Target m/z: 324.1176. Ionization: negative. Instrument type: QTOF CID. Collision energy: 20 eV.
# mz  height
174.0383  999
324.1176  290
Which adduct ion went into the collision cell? [M-H]-. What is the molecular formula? C18H19N3OS. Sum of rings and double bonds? 11. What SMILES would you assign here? Cc1cnccc1-c1ccc(C(=O)NCC2(C#N)CCCC2)s1.
